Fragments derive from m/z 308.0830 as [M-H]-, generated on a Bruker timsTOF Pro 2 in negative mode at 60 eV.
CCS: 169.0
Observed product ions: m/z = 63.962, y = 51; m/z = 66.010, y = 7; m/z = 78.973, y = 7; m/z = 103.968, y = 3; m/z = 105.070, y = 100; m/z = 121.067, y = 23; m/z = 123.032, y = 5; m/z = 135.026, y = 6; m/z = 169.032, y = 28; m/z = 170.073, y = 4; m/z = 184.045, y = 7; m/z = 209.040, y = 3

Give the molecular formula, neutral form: C12H15N5O3S. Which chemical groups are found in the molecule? amide; aniline nitrogen; sulfonamide; benzene ring. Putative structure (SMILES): CNC(=O)c1nn[nH]c1NS(=O)(=O)c1ccc(C)cc1C.
